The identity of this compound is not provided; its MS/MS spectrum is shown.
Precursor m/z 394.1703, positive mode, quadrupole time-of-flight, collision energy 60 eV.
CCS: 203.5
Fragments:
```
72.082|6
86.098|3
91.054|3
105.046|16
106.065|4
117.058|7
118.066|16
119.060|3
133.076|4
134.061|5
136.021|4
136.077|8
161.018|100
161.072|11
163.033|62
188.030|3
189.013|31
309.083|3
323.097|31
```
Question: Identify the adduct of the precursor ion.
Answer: [M+H]+
Question: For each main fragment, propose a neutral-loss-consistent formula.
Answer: 323.097 C17H15N4OS+, 189.013 C9H5N2OS+, 163.033 C8H7N2S+, 161.072 C9H9N2O+, 161.018 C8H5N2S+, 118.066 C8H8N+, 117.058 C8H7N+, 105.046 C6H5N2+
Question: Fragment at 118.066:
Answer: C8H8N+
Question: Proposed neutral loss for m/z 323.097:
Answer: C4H9N
Question: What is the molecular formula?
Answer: C21H23N5OS
Question: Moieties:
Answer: amide; tertiary amine; aniline nitrogen; benzene ring; pyridine; piperazine; thiazole
Question: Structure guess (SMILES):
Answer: CCN1CCN(c2cccc(NC(=O)c3cnc(-c4ccncc4)s3)c2)CC1
